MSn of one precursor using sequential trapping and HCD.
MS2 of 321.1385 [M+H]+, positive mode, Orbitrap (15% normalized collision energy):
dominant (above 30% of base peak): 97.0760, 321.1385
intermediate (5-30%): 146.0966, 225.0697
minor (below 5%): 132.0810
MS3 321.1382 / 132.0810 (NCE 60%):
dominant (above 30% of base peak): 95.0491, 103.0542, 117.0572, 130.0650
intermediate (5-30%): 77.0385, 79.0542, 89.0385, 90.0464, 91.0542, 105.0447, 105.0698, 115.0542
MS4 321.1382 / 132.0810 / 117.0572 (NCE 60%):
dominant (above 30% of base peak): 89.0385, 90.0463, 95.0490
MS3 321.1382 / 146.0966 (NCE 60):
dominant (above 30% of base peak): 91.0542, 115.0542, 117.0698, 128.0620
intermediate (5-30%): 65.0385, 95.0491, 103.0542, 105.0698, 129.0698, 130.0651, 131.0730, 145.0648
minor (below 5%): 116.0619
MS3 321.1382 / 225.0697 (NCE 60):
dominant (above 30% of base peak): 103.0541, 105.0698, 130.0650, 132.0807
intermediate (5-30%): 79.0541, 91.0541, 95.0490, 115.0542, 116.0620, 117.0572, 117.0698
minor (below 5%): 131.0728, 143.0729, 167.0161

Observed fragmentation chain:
C15H21N4O2S+, minus C6H11N3O2S gives C9H10N+, minus CH3 gives C8H7N+
C15H21N4O2S+, minus C5H9N3O2S gives C10H12N+
C15H21N4O2S+, minus C5H8N2 gives C10H13N2O2S+
Write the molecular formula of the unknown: C15H20N4O2S
Structure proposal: Cc1nn(C)cc1S(=O)(=O)NCC1Cc2ccccc2CN1
